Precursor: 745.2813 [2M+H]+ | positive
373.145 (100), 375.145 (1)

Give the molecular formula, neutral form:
C17H20N6O2S
Instrument:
Bruker timsTOF Pro 2
Collision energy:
20 eV
Collision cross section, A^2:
256.5
